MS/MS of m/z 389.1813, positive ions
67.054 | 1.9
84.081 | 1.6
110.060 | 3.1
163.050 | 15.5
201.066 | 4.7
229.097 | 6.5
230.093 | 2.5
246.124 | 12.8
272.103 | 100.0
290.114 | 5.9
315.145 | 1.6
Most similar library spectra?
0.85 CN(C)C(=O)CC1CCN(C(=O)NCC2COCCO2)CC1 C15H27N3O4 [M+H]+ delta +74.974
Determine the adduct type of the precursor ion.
[M+H]+
Candidate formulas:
C20H31ClFO2P (+1.5 ppm), C19H24N4O5 (-1.7 ppm), C14H24F4N4O4 (+1.7 ppm), C16H33FO5S2 (-3.4 ppm), C13H29ClN4O7 (+4.0 ppm); 47 CHNOPSFCl formulas within 5 ppm
Formula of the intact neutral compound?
C19H24N4O5
Interpreted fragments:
272.103 C14H14N3O3+; 246.124 C13H16N3O2+; 229.097 C13H13N2O2+; 201.066 C11H9N2O2+; 163.050 C8H7N2O2+; 110.060 C6H8NO+
rdbe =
10
Substructures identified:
ester, urea, benzene ring, piperidine, pyrimidine
Which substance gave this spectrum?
ethyl 2-(4-(2,4-dioxo-1,2-dihydroquinazolin-3(4H)-yl)piperidine-1-carboxamido)propanoate
Please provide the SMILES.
CCOC(=O)C(C)NC(=O)N1CCC(n2c(=O)[nH]c3ccccc3c2=O)CC1
MS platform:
Orbitrap ID-X
Collision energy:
NCE 30
